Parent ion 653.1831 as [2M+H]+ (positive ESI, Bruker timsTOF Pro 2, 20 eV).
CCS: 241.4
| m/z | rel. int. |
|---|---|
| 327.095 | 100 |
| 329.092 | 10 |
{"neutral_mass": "326.0871", "formula": "C13H18N4O2S2"}
